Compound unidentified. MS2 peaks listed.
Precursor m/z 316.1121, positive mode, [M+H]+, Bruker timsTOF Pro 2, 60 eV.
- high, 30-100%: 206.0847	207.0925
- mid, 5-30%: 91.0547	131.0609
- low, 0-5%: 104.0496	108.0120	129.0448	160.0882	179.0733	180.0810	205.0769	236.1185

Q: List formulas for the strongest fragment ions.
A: 207.0925 C14H11N2+, 206.0847 C14H10N2+, 205.0769 C14H9N2+, 131.0609 C8H7N2+, 108.0120 C2H6NO2S+, 91.0547 C7H7+
Q: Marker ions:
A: 91.0547 = benzyl/tropylium
Q: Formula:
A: C16H17N3O2S
Q: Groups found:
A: sulfonamide; benzene ring; imidazole
Q: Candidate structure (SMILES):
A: CN(C)S(=O)(=O)n1c(Cc2ccccc2)nc2ccccc21
